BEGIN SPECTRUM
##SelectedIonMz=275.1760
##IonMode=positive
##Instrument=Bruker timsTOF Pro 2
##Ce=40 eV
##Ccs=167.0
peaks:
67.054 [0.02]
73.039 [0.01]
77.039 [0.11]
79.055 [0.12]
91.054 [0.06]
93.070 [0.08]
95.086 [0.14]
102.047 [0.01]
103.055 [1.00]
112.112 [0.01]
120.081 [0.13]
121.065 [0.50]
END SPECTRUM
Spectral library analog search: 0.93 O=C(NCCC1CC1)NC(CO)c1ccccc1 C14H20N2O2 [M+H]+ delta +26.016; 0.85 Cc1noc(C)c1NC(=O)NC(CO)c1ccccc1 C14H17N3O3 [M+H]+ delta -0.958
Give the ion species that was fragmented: [M+H]+
What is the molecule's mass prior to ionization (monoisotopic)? 274.1681
Identify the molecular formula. C16H22N2O2
Precursor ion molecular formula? C16H23N2O2+
Fragment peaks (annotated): 121.065 C8H9O+, 103.055 C8H7+, 95.086 C7H11+
Which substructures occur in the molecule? alcohol, urea, benzene ring
Assigned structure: O=C(NCCC1=CCCC1)NC(CO)c1ccccc1
